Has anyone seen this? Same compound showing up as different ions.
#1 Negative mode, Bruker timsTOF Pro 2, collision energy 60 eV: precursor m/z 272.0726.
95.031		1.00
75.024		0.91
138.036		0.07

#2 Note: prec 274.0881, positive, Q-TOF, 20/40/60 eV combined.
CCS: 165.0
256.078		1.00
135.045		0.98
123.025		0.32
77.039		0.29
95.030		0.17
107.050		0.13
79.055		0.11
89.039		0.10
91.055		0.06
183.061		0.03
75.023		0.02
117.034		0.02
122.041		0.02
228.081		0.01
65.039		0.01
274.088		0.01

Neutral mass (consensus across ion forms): 273.0799 from 272.0726 as [M-H]-; 273.0808 from 274.0881 as [M+H]+
{"formula": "C15H12FNO3", "fragments": "from the [M-H]- precursor, 138.036 C7H5FNO-, 95.031 C6H4F-, 75.024 C6H3-", "smiles": "O=C(O)c1cccc(CNC(=O)c2cccc(F)c2)c1"}
